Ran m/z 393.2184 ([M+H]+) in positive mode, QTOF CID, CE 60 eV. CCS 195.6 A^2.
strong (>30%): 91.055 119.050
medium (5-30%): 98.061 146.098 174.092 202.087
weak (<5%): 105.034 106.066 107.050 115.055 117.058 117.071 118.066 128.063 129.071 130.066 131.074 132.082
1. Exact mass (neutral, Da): 392.2100
2. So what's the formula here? C24H28N2O3
3. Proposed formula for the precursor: C24H29N2O3+
4. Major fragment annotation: 202.087 C12H12NO2+, 174.092 C11H12NO+, 119.050 C8H7O+, 98.061 C5H8NO+, 91.055 C7H7+
5. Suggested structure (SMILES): C1CCC(=O)N1Cc1cccc(C(=O)N2CCC(c3ccccc3)C(CO)C2)c1
